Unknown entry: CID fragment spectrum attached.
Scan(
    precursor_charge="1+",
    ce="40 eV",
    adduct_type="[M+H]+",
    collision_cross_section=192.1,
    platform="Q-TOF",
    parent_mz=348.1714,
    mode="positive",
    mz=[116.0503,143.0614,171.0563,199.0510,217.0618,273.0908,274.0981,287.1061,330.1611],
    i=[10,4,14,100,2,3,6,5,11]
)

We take [M+H]+, so the intact neutral weighs 348.1714 - 1.0073 = 347.1641 Da.
10 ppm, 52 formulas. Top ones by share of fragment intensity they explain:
C18H22FN3O3 -1.1 ppm, 84%
C21H21N3O2 +2.2 ppm, 84%
C18H25N3O2S -7.6 ppm, 83%
Coverage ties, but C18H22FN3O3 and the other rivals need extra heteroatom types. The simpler C21H21N3O2 is right (+2.2 ppm; RDBE 13).
Can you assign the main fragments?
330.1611 C21H20N3O+, loss of water (H2O)
274.0981 C17H12N3O+, loss of C4H10O
199.0510 C11H7N2O2+, loss of C10H15N
171.0563 C10H7N2O+, loss of C11H15NO
143.0614 C9H7N2+, loss of C12H15NO2
116.0503 C8H6N+, loss of C13H16N2O2
Suggested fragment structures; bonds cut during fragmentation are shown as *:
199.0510 *C(=O)c1ccc(-c2ccccn2)[nH]c1=O
171.0563 *c1ccc(-c2ccccn2)[nH]c1=O
116.0503 *CCc1ccc(N*)cc1
Pretty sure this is N-(4-butylphenyl)-6-oxo-1,6-dihydro-[2,2'-bipyridine]-5-carboxamide, C21H21N3O2, SMILES CCCCc1ccc(NC(=O)c2ccc(-c3ccccn3)[nH]c2=O)cc1.
